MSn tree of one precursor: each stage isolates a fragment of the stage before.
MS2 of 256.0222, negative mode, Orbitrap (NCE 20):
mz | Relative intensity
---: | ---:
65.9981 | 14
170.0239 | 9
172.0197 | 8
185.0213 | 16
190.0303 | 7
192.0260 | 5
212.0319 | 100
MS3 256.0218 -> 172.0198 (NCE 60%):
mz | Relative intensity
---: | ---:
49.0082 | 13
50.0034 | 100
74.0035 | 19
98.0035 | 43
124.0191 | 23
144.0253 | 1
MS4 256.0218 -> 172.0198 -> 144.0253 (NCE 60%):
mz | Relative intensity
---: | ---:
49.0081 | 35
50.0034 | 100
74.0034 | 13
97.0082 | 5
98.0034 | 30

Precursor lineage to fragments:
C11H5F3NO3- -(CH2F2O2)-> C10H3FNO- -(CO)-> C9H3FN-
- Note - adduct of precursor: [M-H]-
- Composition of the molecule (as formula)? C11H6F3NO3
- Propose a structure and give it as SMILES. O=C(O)c1cnoc1-c1ccccc1C(F)(F)F
- Name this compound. 5-[2-(trifluoromethyl)phenyl]-1,2-oxazole-4-carboxylic acid
